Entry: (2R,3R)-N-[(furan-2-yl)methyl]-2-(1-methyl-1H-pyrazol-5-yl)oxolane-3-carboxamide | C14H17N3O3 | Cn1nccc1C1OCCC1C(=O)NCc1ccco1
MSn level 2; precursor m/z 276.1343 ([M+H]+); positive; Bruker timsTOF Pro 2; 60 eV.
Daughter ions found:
s > 30 %: 81.0347 [C5H5O+]. m 5–30 %: 80.0500 [C5H6N+] 83.0612 [C4H7N2+] 94.0657 [C6H8N+] 95.0608 [C5H7N2+] 107.0606 [C6H7N2+] 121.0765 [C7H9N2+] 151.0877 [C8H11N2O+].
